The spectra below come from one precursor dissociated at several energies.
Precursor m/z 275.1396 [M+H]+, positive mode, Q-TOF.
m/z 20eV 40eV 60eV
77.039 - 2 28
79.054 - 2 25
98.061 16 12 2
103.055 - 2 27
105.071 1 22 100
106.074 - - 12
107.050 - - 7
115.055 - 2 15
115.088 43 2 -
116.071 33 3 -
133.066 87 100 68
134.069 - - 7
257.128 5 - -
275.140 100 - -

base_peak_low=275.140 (C15H19N2O3+); base_peak_high=105.071 (C8H9+)
For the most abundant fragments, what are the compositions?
133.066 C9H9O+, 115.088 C5H11N2O+, 115.055 C9H7+, 105.071 C8H9+, 103.055 C8H7+, 98.061 C5H8NO+, 79.054 C6H7+, 77.039 C6H5+
Write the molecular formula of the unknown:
C15H18N2O3
Suggested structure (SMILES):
N1(C(=O)C2CCc3cccc(O)c32)CC(CC(N)=O)C1
